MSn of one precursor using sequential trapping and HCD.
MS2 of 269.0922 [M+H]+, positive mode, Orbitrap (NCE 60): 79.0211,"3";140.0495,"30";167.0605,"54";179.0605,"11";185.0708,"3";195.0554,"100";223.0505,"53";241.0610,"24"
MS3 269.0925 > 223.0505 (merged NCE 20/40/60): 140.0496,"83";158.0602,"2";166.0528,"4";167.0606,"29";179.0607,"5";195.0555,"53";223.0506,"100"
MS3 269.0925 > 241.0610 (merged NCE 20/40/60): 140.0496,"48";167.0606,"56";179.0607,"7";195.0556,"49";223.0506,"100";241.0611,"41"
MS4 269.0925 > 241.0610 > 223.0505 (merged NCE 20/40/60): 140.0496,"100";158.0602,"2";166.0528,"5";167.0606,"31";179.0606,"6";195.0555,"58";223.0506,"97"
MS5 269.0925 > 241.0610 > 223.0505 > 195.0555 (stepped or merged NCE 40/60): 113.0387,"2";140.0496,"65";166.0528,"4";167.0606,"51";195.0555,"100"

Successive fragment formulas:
C15H13N2O3+ -(C2H6O)-> C13H7N2O2+
C15H13N2O3+ -(C2H4)-> C13H9N2O3+ -(H2O)-> C13H7N2O2+ -(CO)-> C12H7N2O+
Best-fit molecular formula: C15H12N2O3
Report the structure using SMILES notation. CCOC(=O)c1c[nH]c2c(ccc3cccnc32)c1=O
